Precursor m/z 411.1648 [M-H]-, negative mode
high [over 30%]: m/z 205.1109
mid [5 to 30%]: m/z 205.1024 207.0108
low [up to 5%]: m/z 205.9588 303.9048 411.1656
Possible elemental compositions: C19H23F3N4O3 (-0.4 ppm), C18H30F2O6S (-2.5 ppm), C20H28O9 (-3.0 ppm), C17H31ClFN2O4P (+6.5 ppm), C11H28Cl2F2N8O2 (+9.8 ppm); 138 CHNOPSFCl formulas within 10 ppm
What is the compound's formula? C19H23F3N4O3
What's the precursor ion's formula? C19H22F3N4O3-
Which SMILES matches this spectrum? COC1(c2nc(CC(F)(F)F)no2)CCN(CC(=O)Nc2cccc(C)c2)CC1
MS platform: Bruker timsTOF Pro 2
Which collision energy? 20 eV
CCS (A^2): 208.7
